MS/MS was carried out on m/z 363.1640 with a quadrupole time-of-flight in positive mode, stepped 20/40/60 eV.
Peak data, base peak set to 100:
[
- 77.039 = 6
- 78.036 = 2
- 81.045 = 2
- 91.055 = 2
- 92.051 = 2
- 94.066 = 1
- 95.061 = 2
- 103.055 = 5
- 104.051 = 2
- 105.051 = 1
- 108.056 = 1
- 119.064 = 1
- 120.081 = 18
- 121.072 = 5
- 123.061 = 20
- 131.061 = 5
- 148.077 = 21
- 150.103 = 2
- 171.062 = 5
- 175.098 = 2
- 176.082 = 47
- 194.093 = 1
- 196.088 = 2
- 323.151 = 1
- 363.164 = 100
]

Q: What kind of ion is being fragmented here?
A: [M+H]+
Q: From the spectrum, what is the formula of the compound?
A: C18H20F2N4O2
Q: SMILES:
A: c1cc(C(=O)NCc2cc(C)ccc2OC(F)F)nnc1N1CCCC1
